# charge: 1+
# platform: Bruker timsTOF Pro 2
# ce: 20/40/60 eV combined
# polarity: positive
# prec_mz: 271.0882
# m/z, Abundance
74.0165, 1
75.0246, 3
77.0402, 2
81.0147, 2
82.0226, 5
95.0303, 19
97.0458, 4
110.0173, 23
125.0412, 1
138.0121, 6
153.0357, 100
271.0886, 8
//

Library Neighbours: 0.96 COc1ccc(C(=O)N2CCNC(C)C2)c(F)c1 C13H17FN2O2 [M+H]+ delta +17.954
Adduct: [M+H]+
Candidate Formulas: C17H15ClO (-0.8 ppm), C9H19ClN2O3S (+1.6 ppm), C15H11FN2O2 (+1.7 ppm), C9H16ClFN2O4 (+9.9 ppm); 30 CHNOPSFCl formulas within 10 ppm
Formula: C15H11FN2O2
Fragments: 153.0357 C8H6FO2+, 110.0173 C6H3FO+, 95.0303 C6H4F+
Smiles: COc1ccc(F)cc1C(=O)Nc1ccc(C#N)cc1
